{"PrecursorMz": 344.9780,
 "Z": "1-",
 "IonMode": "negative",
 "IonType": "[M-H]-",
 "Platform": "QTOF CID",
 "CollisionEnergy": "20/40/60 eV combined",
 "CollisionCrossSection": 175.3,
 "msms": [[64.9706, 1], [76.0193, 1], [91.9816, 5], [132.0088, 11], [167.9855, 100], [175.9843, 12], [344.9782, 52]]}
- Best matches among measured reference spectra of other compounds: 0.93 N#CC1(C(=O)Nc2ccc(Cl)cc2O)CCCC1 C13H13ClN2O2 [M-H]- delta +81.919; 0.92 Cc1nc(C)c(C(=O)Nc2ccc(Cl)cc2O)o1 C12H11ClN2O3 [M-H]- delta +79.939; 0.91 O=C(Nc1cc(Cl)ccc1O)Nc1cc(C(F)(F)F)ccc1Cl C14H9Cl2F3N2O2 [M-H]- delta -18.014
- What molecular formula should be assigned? C12H11ClN2O4S2
- Which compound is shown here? N-(4-chloro-2-hydroxyphenyl)-4-(methylsulfamoyl)thiophene-2-carboxamide
- Assigned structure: CNS(=O)(=O)c1csc(C(=O)Nc2ccc(Cl)cc2O)c1
